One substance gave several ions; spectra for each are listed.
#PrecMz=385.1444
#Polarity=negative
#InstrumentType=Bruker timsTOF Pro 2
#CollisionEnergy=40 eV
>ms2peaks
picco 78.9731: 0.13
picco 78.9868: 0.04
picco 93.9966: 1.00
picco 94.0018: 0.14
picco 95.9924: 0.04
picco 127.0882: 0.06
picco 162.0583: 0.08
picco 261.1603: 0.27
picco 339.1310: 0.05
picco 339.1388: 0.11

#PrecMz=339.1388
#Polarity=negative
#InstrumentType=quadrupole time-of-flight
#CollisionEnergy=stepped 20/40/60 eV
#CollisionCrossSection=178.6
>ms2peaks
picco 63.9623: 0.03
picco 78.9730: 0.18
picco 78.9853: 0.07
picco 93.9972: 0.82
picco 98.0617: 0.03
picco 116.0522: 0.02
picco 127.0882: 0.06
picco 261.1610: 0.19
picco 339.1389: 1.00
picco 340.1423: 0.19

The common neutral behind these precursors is 340.1462 from 385.1444 as [M+HCOO]-; 340.1461 from 339.1388 as [M-H]-.
Top-ranked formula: C16H24N2O4S. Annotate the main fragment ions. from the [M+HCOO]- precursor, 339.1388 C16H23N2O4S-, 261.1603 C15H21N2O2-, 162.0583 C6H12NO2S-, 93.9966 CH4NO2S-, 78.9731 HNO2S-. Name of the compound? 1-methanesulfonyl-N-{[2-(methoxymethyl)phenyl]methyl}piperidine-4-carboxamide. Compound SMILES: COCc1ccccc1CNC(=O)C1CCN(S(C)(=O)=O)CC1.
